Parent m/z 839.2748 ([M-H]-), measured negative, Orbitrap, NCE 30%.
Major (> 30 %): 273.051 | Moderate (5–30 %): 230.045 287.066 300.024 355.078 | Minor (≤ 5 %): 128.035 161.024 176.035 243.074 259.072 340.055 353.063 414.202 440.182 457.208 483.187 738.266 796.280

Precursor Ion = C42H44ClN8O7S-
Formula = C42H45ClN8O7S
Groups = amide; imide; benzene ring; thiophene; aryl chloride; long alkyl chain
Smiles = Cc1sc2c(c1C)C(c1ccc(Cl)cc1)=NC(CC(=O)NCCCCCCCCNC(=O)COc1cccc3c1C(=O)N(C1CCC(=O)NC1=O)C3=O)c1nnc(C)n1-2
Name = dBET6
